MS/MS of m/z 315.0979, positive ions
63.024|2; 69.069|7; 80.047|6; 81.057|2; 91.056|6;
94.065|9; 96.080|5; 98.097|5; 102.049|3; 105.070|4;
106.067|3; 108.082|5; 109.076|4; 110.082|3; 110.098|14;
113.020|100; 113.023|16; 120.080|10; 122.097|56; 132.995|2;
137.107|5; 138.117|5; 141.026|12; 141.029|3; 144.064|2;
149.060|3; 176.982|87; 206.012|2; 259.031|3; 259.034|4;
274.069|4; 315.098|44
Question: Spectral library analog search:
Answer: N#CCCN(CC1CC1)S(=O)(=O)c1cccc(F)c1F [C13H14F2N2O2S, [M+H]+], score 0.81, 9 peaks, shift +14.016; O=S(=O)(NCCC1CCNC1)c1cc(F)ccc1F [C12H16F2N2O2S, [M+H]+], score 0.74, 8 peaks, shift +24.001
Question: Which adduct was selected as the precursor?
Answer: [M+H]+
Question: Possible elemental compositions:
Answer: C14H16F2N2O2S (+1.8 ppm), C13H18ClF3O3 (+3.1 ppm), C11H14F4N2O4 (+5.3 ppm), C9H14F4N6S (-9.7 ppm); 62 CHNOPSFCl formulas within 10 ppm
Question: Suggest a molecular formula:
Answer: C14H16F2N2O2S
Question: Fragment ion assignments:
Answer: 176.982 C6H3F2O2S+; 137.107 C8H13N2+; 120.080 C8H10N+; 113.020 C6H3F2+; 110.098 C7H12N+; 96.080 C6H10N+; 94.065 C6H8N+; 69.069 C5H9+
Question: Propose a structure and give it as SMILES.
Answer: C1(C(C)N(CCC#N)S(=O)(=O)c2cccc(F)c2F)CC1
Question: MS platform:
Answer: Bruker timsTOF Pro 2
Question: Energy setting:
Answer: stepped 20/40/60 eV
Question: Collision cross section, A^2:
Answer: 166.2
